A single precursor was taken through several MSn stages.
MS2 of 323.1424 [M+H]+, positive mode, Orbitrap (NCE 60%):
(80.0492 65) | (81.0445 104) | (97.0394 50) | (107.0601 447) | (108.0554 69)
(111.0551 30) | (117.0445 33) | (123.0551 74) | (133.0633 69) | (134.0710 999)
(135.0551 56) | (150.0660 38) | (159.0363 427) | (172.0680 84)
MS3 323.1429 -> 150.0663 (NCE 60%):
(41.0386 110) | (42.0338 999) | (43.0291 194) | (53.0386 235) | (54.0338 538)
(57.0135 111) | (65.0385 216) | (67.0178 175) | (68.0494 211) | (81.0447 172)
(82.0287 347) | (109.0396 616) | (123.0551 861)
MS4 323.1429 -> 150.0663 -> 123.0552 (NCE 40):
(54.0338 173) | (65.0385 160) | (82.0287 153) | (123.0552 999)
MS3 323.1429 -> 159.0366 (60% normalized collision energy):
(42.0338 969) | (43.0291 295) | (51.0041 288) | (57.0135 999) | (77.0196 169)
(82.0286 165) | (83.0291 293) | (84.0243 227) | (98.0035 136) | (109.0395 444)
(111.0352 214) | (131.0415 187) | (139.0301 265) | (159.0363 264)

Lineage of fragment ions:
C14H17F2N6O+ -(C7H9F2N3)-> C7H8N3O+ -(CHN)-> C6H7N2O+
C14H17F2N6O+ -(C8H12N4)-> C6H5F2N2O+
What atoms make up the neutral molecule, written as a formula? C14H16F2N6O
SMILES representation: CN(C(=O)c1cn(C)nc1C(F)F)C1CN(c2cnccn2)C1
